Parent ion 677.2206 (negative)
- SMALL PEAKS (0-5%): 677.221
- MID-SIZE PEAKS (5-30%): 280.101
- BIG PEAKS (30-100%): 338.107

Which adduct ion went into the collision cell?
[2M-H]-
Neutral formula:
C16H21NO5S
Fragment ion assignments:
338.107 C16H20NO5S-; 280.101 C14H18NO3S-
Structure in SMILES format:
O=C(O)COc1ccc(S(=O)(=O)N2CCC3CCCCC32)cc1
Instrument:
Bruker timsTOF Pro 2
Energy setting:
20 eV
Collision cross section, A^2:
243.1
